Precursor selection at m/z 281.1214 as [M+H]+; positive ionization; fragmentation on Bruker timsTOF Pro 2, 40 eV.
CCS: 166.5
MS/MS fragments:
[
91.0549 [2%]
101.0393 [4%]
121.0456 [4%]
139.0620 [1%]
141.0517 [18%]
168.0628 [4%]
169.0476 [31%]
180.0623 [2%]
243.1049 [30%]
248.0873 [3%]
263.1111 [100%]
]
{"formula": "C13H14F2N4O", "smiles": "Cc1nc(NC(=O)c2ccc(C(C)(F)F)cc2)nn1C"}
